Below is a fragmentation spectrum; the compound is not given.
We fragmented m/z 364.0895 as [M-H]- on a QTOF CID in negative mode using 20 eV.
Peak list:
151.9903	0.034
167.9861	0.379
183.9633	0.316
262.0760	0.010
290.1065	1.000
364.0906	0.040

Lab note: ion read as [M-H]-, so M = 364.0895 + 1.0073 = 365.0968 Da.
Mass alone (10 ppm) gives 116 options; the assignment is C17H20ClN3O2S, error +0.8 ppm, RDBE 9.
Subformula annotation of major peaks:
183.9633 C7H3ClNOS-, loss of C10H16N2O
151.9903 C7H3ClNO-, loss of C10H16N2OS
The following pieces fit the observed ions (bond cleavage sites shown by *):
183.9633 *Sc1nc2cc(Cl)ccc2o1
151.9903 *c1nc2cc(Cl)ccc2o1
Identified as c1(Cl)ccc2oc(SCC(=O)NC3CCN(C4CC4)CC3)nc2c1 (molecular formula C17H20ClN3O2S).
